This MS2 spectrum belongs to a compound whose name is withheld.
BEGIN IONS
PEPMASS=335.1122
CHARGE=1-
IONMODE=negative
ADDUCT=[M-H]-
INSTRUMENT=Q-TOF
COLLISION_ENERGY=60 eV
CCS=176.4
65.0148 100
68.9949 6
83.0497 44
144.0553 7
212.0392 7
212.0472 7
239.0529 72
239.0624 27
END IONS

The [M-H]- assignment implies a neutral mass of 335.1122 + 1.0073 = 336.1195 Da.
formula_candidates=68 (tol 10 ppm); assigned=C16H15F3N4O; error=-1.0 ppm; rdbe=10
Consistent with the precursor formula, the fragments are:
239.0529 C10H6F3N4-, loss of C6H8O
83.0497 C5H7O-, loss of C11H7F3N4
68.9949 CF3-, loss of C15H14N4O
Suggested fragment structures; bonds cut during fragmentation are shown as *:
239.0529 *N(*)c1cc(C(F)(F)F)nc(-c2ccncc2)n1
68.9949 *C(F)(F)F
Compound: FC(F)(F)c1cc(N2CCC3(O)CC3C2)nc(-c2ccncc2)n1; Formula: C16H15F3N4O
Because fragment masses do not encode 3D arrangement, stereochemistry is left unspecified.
